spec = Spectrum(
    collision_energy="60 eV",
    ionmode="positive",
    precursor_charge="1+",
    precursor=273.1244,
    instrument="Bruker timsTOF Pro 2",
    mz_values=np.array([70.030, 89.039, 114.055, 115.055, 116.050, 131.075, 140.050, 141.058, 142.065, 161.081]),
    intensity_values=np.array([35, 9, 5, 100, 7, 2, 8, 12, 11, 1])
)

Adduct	[M+H]+
Neutral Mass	272.1161
Precursor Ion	C15H17N2O3+
Fragments	142.065 C10H8N+, 141.058 C10H7N+, 140.050 C10H6N+, 116.050 C8H6N+, 70.030 C3H4NO+
Formula	C15H16N2O3
Rdbe	9
Groups	carbamate, benzene ring, pyridine, morpholine
Smiles	Cc1ccc2cccc(OC(=O)N3CCOCC3)c2n1
